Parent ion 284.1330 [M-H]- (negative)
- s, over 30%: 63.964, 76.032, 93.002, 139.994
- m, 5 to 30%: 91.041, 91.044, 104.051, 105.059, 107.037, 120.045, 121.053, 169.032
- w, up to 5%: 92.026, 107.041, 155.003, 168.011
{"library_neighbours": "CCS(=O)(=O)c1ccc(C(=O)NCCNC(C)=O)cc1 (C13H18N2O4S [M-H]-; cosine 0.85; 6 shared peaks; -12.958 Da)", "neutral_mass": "285.1399", "candidate_formulas": "C14H23NO3S (+1.4 ppm), C14H21ClFN3 (-1.8 ppm), C8H24N5O2PS (+5.1 ppm), C13H26Cl2FN (-8.3 ppm); 19 CHNOPSFCl formulas within 10 ppm", "formula": "C14H23NO3S", "groups": "sulfone; alcohol; aniline nitrogen; benzene ring", "smiles": "CCS(=O)(=O)c1ccc(NCC(C)(O)C(C)C)cc1", "name": "1-{[4-(ethanesulfonyl)phenyl]amino}-2,3-dimethylbutan-2-ol", "instrument": "Bruker timsTOF Pro 2", "collision_energy": "60 eV", "ccs": "171.6"}
